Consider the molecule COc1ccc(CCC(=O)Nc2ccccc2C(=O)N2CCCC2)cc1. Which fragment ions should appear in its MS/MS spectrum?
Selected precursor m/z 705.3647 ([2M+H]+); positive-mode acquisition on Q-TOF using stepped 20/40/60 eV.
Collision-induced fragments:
{"peaks": [[72.0811, 100], [120.0450, 10], [121.0655, 61], [191.1199, 16], [282.1129, 82], [283.1119, 19], [353.1876, 100]]}
